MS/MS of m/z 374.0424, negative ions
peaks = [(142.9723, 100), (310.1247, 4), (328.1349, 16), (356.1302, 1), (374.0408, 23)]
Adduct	[M-H]-
Formula	C19H15ClFNO2S
Fragments	142.9723 C6H4ClS-
Smiles	O=C(O)CC1CCn2c1c(Sc1ccc(Cl)cc1)c1ccc(F)cc12
Instrument	Orbitrap ID-X
Collision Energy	NCE 15%
